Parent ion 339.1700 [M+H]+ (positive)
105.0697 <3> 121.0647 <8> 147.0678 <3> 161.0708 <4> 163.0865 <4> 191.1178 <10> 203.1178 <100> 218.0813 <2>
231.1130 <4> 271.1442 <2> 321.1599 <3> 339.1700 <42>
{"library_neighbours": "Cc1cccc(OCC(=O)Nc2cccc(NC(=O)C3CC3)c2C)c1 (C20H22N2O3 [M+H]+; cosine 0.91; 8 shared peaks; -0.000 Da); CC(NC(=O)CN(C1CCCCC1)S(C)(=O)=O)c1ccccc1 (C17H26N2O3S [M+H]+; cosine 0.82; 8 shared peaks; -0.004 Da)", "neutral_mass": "338.1630", "formula": "C20H22N2O3", "fragments": "203.1178 C12H15N2O+, 191.1178 C11H15N2O+, 121.0647 C8H9O+", "smiles": "Cc1ccc(NC(=O)COc2ccccc2C)cc1NC(=O)C1CC1", "instrument": "Orbitrap ID-X", "collision_energy": "NCE 20"}
